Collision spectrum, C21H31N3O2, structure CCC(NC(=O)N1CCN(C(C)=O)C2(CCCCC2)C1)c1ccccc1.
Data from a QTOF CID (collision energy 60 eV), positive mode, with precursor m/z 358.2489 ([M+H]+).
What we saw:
pk 67.055 0.05
pk 86.061 1.00
pk 87.057 0.28
pk 91.055 0.94
pk 93.071 0.03
pk 95.086 0.24
pk 99.056 0.17
pk 112.113 0.04
pk 138.128 0.02
pk 164.107 0.02
pk 180.139 0.03
CCS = 189.7
